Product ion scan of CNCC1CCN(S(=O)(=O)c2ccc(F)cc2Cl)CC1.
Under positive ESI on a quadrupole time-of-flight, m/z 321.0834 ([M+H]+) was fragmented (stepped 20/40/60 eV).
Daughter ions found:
84.0811:0.02 C5H10N+
96.0811:0.04 C6H10N+
97.0888:0.04 C6H11N+
108.9843:0.04 C6H2Cl+
116.9904:0.04
128.9907:0.23 C6H3ClF+
144.9857:0.13
156.9969:0.07
192.9529:0.27 C6H3ClFO2S+
221.9793:0.03 C7H6ClFNO2S+
290.0428:1.00 C12H14ClFNO2S+
321.0839:0.35 C13H19ClFN2O2S+
